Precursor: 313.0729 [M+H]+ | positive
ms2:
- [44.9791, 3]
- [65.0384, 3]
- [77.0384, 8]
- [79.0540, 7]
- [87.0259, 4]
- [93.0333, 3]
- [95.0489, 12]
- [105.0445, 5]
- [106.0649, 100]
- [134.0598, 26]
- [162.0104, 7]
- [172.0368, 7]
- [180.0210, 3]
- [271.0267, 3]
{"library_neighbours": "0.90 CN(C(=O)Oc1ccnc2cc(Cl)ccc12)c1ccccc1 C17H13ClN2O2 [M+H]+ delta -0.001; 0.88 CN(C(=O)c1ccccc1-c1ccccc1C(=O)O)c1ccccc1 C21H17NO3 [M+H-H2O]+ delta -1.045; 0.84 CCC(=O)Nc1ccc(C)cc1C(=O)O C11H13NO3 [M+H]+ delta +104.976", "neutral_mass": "312.0666", "candidate_formulas": "C17H13ClN2O2 (-3.0 ppm), C10H18ClFN4S2 (+3.5 ppm), C12H10F2N4O4 (-4.4 ppm); 39 CHNOPSFCl formulas within 5 ppm", "formula": "C17H13ClN2O2", "diagnostic_ions": "77.0384 = phenyl", "smiles": "CN(C(=O)Oc1ccc(Cl)c2cccnc12)c1ccccc1", "instrument": "Orbitrap ID-X", "collision_energy": "NCE 60"}
